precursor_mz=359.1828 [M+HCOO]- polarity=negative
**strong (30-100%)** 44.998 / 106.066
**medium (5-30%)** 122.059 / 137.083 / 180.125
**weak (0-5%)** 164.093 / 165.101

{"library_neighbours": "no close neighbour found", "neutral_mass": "314.1855", "candidate_formulas": "C12H27FN2O6 (-2.3 ppm), C16H22N6O (-2.9 ppm), C18H25F3O (-3.7 ppm), C10H27ClN6O3 (+4.1 ppm), C9H27N6O4P (+4.6 ppm); 12 CHNOPSFCl formulas within 5 ppm", "formula": "C16H22N6O", "precursor_ion": "C17H23N6O3-", "rdbe": "9", "groups": "urea, benzene ring, pyrimidine", "smiles": "Cc1ccccc1NC(=O)Nc1cnc(N(C)C)nc1N(C)C", "instrument": "Orbitrap ID-X", "collision_energy": "NCE 60"}
